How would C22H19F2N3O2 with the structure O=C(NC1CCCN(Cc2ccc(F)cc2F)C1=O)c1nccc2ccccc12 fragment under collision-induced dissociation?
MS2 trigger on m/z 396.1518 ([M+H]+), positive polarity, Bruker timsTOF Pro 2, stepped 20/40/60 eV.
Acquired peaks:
{127.036[100] [C7H5F2+]  128.049[65] [C9H6N+]  196.094[17] [C11H12F2N+]  224.089[4] [C12H12F2NO+]  378.141[11] [C22H18F2N3O+]  396.152[80] [C22H20F2N3O2+]}
